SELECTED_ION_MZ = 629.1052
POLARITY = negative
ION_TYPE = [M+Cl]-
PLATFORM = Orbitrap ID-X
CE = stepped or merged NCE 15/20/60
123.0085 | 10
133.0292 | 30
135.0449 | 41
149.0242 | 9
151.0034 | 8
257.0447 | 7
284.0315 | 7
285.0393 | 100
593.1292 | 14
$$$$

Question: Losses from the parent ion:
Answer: ClH (hydrogen chloride) to 593.1292
Question: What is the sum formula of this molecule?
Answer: C30H26O13
Question: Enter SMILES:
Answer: O=C(C=Cc1ccc(O)cc1)OCC1OC(Oc2ccc3c(=O)cc(-c4ccc(O)c(O)c4)oc3c2O)C(O)C(O)C1O
